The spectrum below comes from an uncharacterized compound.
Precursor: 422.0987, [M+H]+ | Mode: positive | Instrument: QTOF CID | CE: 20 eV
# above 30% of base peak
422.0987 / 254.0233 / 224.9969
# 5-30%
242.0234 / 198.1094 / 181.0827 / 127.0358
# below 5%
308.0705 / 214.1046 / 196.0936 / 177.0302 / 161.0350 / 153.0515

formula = C19H17F2N3O4S
smiles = O=c1[nH]c(=O)c2cc(S(=O)(=O)N3CCCCC3c3ccc(F)cc3F)ccc2[nH]1
